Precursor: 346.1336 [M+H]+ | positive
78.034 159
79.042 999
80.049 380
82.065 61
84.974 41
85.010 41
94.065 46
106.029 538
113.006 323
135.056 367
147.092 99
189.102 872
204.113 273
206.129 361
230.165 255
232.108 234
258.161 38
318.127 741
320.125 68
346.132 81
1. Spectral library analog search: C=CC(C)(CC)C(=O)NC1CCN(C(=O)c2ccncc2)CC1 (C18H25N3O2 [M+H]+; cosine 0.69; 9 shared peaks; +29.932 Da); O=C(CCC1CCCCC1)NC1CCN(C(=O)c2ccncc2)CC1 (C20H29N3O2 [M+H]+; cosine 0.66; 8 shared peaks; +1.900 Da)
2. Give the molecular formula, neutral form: C16H19N5O2S
3. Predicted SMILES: CCc1nnsc1C(=O)NC1CCN(C(=O)c2ccncc2)CC1
4. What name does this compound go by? 4-ethyl-N-[1-(pyridine-4-carbonyl)piperidin-4-yl]-1,2,3-thiadiazole-5-carboxamide
5. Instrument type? Bruker timsTOF Pro 2
6. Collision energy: stepped 20/40/60 eV
7. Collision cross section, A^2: 193.9
